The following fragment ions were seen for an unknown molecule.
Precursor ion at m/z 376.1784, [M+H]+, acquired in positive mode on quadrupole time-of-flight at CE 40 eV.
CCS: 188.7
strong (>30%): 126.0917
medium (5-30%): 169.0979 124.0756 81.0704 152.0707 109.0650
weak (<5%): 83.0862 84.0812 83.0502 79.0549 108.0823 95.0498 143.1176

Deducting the [M+H]+ adduct from the precursor gives 376.1784 - 1.0073 = 375.1711 Da.
Of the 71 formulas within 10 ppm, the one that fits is C18H22FN5O3 (+1.2 ppm, RDBE 10).
Which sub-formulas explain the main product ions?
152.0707 C8H10NO2+, loss of C10H13FN4O
126.0917 C7H12NO+, loss of C11H11FN4O2
124.0756 C7H10NO+, loss of C11H13FN4O2
109.0650 C7H9O+, loss of C11H14FN5O2
84.0812 C5H10N+, loss of C13H13FN4O3; tetrahydropyridinium (piperidine type)
83.0862 C6H11+, loss of C12H12FN5O3
83.0502 C5H7O+, loss of C13H16FN5O2
81.0704 C6H9+, loss of C12H14FN5O3
Annotated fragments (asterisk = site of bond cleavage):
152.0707 *C(=O)CC1CCCN(C(*)=O)C1
84.0812 *C1CCCN(*)C1
Formula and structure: C18H22FN5O3; CC(NC(=O)N1CCCC(CC(N)=O)C1)c1nc(-c2cccc(F)c2)no1
Why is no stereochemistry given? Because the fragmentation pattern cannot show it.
